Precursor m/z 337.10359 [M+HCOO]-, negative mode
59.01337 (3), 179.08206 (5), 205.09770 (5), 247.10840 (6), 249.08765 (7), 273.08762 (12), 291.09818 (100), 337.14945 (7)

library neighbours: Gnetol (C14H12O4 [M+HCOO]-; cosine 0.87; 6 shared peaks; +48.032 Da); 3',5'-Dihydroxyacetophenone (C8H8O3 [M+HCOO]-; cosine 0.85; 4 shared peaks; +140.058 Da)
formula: C14H16N2O5
instrument: Orbitrap ID-X
collision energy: NCE 20%
